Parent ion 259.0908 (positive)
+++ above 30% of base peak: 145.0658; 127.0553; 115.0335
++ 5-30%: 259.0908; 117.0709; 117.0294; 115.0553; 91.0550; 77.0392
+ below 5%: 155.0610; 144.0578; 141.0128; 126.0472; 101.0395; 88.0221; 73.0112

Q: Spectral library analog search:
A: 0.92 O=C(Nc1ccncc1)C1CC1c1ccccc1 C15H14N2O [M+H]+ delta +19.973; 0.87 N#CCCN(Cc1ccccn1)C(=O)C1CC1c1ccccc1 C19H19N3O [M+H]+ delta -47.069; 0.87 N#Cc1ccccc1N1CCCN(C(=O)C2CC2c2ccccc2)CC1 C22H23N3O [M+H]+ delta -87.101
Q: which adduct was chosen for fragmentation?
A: [M+H]+
Q: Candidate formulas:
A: C12H19O2PS (-3.2 ppm), C14H14N2OS (+3.3 ppm), C13H19ClOS (-3.8 ppm), C8H16F2N2O3S (-5.6 ppm), C15H15O2P (+9.9 ppm); 28 CHNOPSFCl formulas within 10 ppm
Q: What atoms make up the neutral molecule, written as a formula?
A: C14H14N2OS
Q: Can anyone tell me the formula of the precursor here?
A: C14H15N2OS+
Q: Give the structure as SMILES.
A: Cc1csc(NC(=O)C2CC2c2ccccc2)n1
Q: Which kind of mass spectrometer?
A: Bruker timsTOF Pro 2
Q: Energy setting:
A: 20/40/60 eV combined
Q: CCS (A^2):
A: 163.8
